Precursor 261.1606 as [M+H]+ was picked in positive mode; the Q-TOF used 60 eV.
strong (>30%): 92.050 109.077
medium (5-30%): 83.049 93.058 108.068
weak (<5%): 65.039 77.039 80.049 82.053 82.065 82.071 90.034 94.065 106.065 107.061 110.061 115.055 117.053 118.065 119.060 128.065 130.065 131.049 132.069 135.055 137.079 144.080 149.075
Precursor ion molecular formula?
C15H21N2O2+
Neutral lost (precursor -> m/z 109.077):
C9H12O2
What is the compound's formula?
C15H20N2O2
Name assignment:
2-methyl-N-[3-(2-methylpropanamido)phenyl]cyclopropane-1-carboxamide
Compound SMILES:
CC(C)C(=O)Nc1cccc(NC(=O)C2CC2C)c1
